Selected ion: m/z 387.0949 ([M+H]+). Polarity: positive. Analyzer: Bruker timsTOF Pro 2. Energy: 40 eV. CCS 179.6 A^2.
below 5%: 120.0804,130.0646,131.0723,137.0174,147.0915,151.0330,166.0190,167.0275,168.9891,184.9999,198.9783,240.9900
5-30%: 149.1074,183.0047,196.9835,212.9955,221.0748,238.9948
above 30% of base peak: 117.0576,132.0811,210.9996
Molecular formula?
C18H18N4O2S2
What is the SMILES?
O=C(CSCc1cc(=O)n2ccsc2n1)NCC1(c2ccccn2)CC1
